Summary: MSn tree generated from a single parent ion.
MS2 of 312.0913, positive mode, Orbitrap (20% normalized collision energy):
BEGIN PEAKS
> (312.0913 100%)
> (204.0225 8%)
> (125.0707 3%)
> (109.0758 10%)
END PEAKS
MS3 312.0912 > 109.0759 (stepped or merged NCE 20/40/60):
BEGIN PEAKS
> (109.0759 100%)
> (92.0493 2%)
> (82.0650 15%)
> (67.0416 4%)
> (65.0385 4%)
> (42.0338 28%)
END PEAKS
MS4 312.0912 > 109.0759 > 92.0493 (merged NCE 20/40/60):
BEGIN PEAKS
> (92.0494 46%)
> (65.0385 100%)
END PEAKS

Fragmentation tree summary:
C15H14N5OS+ -(C9H5N3OS)-> C6H9N2+ -(H3N)-> C6H6N+
Adduct	[M+H]+
Formula	C15H13N5OS
Smiles	Cc1cc(C)nc(C(=O)Nc2nc(-c3ccccn3)cs2)n1
